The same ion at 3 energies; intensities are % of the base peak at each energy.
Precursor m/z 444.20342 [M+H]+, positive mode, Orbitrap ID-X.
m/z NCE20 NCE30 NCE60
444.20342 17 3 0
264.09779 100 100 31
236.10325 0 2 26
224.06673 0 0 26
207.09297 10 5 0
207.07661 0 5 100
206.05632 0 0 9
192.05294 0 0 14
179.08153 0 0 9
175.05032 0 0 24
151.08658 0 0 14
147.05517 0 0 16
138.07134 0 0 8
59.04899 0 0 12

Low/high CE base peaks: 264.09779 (C12H14N3O4+) / 207.07661 (C10H11N2O3+).
1. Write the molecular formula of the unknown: C22H26FN5O4
2. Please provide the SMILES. COCCn1c(C(=O)N2CCN(c3ccccc3F)CC2)cc2c(=O)n(C)c(=O)n(C)c21
